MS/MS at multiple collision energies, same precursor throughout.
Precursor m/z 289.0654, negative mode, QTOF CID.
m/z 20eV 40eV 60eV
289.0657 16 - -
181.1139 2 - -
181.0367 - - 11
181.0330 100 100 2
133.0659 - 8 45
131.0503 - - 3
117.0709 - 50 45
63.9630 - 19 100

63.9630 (O2S-) becomes the base peak at high energy, while 181.0330 (C9H9O2S-) holds that role at low energy.
adduct	[M-H]-
fragments	181.0330 C9H9O2S-, 117.0709 C9H9-, 63.9630 O2S-
formula	C14H14N2O3S
smiles	O=S(=O)(Nc1cccnc1O)c1ccc2c(c1)CCC2
